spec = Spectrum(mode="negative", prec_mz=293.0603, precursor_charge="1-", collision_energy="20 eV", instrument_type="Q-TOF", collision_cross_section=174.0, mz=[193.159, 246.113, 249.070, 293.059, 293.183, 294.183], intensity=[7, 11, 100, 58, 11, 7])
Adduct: [M-H]-
Neutral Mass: 294.0674
Candidate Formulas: C13H14N2O4S (+0.5 ppm), C14H10N6S (-4.0 ppm), C8H14F4N2O3S (+4.9 ppm), C11H11FN6OS (-7.9 ppm), C6H14F3N4O4P (-9.9 ppm); 57 CHNOPSFCl formulas within 10 ppm
Formula: C13H14N2O4S
Rdbe: 8
Smiles: Cc1nc2cc(C(=O)O)ccc2n1C1CCS(=O)(=O)C1
